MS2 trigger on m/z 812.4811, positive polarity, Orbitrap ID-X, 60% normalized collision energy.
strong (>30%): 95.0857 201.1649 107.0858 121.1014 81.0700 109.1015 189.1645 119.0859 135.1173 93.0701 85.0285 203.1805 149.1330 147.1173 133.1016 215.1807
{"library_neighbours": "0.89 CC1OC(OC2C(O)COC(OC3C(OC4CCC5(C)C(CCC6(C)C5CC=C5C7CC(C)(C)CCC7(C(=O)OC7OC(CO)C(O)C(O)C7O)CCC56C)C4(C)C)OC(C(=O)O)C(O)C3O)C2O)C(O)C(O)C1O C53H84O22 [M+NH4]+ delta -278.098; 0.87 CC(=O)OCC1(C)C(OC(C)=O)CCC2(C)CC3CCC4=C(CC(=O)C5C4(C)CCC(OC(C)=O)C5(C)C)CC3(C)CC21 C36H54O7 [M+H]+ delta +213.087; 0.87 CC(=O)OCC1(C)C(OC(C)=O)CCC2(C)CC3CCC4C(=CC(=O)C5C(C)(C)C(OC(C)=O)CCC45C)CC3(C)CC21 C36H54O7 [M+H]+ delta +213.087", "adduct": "[M+NH4]+", "formula": "C42H66O14", "precursor_ion": "C42H70NO14+", "fragments": "201.1649 C15H21+, 189.1645 C14H21+, 121.1014 C9H13+, 119.0859 C9H11+, 109.1015 C8H13+, 107.0858 C8H11+, 95.0857 C7H11+, 81.0700 C6H9+", "rdbe": "10", "class": "Lipids and lipid-like molecules > Prenol lipids", "np_class": "Terpenoids / Triterpenoids", "groups": "carboxylic acid; alcohol; glycoside", "smiles": "CC1(C)CCC2(C(=O)O)CCC3(C)C(=CCC4C5(C)CCC(OC6OC(C(=O)O)C(O)C(O)C6OC6OC(CO)C(O)C(O)C6O)C(C)(C)C5CCC43C)C2C1", "name": "Zingibroside R1", "main_family": "Araliaceae"}
